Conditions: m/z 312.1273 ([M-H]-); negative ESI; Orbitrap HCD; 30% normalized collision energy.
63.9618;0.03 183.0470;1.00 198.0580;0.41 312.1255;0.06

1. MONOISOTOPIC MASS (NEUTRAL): 313.1348
2. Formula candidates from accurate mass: C13H25F2NOS2 (0.0 ppm), C15H23NO4S (-0.6 ppm), C8H23N7O2S2 (-2.8 ppm), C14H21FN3O2P (-3.1 ppm); 16 CHNOPSFCl formulas within 5 ppm
3. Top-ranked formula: C15H23NO4S
4. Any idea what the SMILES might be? CCCCC(NS(=O)(=O)c1ccc(C(C)C)cc1)C(=O)O
